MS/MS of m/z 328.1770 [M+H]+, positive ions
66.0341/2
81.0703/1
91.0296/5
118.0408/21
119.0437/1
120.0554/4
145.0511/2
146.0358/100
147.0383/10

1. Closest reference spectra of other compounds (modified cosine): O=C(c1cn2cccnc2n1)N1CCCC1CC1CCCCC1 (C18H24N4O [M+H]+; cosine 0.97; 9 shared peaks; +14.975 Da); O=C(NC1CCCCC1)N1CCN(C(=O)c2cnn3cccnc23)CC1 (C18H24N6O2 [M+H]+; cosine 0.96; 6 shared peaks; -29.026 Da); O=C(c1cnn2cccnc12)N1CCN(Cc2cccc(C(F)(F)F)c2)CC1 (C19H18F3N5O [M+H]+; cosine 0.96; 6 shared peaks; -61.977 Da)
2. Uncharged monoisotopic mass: 327.1695
3. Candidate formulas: C17H21N5O2 (+0.6 ppm), C12H24F3N5S (-2.2 ppm), C13H29NO6S (-5.6 ppm), C11H23F2N5O4 (-6.4 ppm); 28 CHNOPSFCl formulas within 10 ppm
4. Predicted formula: C17H21N5O2
5. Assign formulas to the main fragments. 146.0358 C7H4N3O+, 120.0554 C6H6N3+, 118.0408 C6H4N3+, 91.0296 C5H3N2+
6. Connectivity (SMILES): C=CCNC(=O)C1(NC(=O)c2cn3cccnc3n2)CCCCC1
7. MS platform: Bruker timsTOF Pro 2
8. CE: 60 eV
9. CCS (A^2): 179.5
